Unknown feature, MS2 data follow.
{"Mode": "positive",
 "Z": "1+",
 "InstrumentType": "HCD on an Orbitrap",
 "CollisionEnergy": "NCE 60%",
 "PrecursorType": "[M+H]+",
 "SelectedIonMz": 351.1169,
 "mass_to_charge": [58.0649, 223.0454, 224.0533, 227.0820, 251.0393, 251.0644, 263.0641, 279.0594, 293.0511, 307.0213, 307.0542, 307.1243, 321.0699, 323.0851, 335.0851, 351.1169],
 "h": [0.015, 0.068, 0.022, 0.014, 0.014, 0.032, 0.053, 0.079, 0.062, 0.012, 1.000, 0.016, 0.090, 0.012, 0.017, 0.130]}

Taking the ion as [M+H]+, the neutral mass is 351.1169 - 1.0073 = 350.1096 Da.
49 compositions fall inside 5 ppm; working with C20H18N2O2S (+2.1 ppm; RDBE 13).
Fragment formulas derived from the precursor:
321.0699 C18H13N2O2S+, loss of C2H6
307.0542 C17H11N2O2S+, loss of C3H8
279.0594 C16H11N2OS+, loss of C4H8O
263.0641 C16H11N2S+, loss of C4H8O2
251.0644 C15H11N2S+, loss of C5H8O2
Confirmed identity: Coumarin 6, C20H18N2O2S, CCN(CC)c1ccc2cc(-c3nc4ccccc4s3)c(=O)oc2c1
Assign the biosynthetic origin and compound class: Shikimates and Phenylpropanoids > Coumarins > Simple coumarins
